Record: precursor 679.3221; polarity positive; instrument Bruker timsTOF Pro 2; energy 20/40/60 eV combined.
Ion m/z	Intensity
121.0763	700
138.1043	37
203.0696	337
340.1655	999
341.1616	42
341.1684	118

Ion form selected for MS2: [2M+H]+. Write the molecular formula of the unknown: C19H21N3O3. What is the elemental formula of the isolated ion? C38H43N6O6+. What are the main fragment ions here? 340.1655 C19H22N3O3+, 203.0696 C12H11O3+, 138.1043 C7H12N3+, 121.0763 C7H9N2+. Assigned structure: N(C(=O)C1CC1c1ccc2c(c1)OCCO2)C1CCc2cn[nH]c2C1.
